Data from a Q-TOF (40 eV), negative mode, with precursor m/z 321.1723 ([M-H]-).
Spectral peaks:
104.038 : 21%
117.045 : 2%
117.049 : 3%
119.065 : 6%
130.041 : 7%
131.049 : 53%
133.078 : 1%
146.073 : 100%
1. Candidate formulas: C19H22N4O (+0.7 ppm), C13H24F2N4O3 (-6.4 ppm), C11H23FN6O4 (+9.6 ppm); 25 CHNOPSFCl formulas within 10 ppm
2. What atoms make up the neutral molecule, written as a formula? C19H22N4O
3. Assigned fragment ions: 146.073 C8H8N3-, 130.041 C7H4N3-, 104.038 C6H4N2-
4. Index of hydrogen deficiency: 11
5. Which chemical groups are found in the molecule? amide, benzene ring, pyrazole
6. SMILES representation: CC(C)c1ccc(CNC(=O)c2c[nH]cc2-c2cnn(C)c2)cc1
